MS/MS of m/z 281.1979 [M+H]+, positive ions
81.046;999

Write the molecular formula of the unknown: C14H24N4O2
Annotation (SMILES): COC1CC(C(N)=O)N(Cc2cnn(C(C)(C)C)c2)C1
Assigned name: (2S,4S)-1-[(1-tert-butyl-1H-pyrazol-4-yl)methyl]-4-methoxypyrrolidine-2-carboxamide
MS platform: Bruker timsTOF Pro 2
CE: 60 eV
Collision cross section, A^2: 169.9
